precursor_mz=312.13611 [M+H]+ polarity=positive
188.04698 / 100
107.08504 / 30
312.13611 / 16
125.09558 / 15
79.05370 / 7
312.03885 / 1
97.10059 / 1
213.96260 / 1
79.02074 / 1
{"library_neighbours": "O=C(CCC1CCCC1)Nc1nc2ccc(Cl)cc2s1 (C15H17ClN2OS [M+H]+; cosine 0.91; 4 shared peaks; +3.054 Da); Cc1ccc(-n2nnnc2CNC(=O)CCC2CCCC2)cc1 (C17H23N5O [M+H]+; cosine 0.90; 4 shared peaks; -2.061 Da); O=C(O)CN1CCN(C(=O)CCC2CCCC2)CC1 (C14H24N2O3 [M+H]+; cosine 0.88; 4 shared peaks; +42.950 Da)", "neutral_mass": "311.1288", "formula": "C16H22ClNO3", "fragments": "188.04698 C8H11ClNO2+; 125.09558 C8H13O+; 107.08504 C8H11+", "smiles": "COc1cc(NC(=O)CCC2CCCC2)c(OC)cc1Cl", "instrument": "Orbitrap ID-X", "collision_energy": "NCE 15%"}
